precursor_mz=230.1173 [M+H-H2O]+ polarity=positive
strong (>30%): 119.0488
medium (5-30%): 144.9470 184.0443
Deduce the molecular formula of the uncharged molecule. C14H17NO3. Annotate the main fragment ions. 119.0488 C8H7O+. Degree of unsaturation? 7. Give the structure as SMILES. Cc1ccc(C(=O)N2CCCC(C(=O)O)C2)cc1. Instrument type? Orbitrap ID-X. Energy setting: NCE 30%.
